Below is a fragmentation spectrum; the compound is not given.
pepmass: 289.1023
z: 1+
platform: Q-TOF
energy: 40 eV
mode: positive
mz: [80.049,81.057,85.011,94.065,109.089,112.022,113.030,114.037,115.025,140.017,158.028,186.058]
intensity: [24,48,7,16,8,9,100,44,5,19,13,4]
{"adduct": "[M+H]+", "precursor_ion": "C12H18FN2O3S+", "formula": "C12H17FN2O3S", "rdbe": "5", "smiles": "N(CCCF)C(=O)Nc1cc(C)c(C(=O)OCC)s1"}
